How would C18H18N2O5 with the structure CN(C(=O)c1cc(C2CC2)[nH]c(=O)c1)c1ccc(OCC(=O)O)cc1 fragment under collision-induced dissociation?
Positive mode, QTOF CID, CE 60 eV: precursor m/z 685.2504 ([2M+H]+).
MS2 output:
162.055	19	C9H8NO2+
297.122	26	C17H17N2O3+
343.129	100	C18H19N2O5+
Collision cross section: 255.8
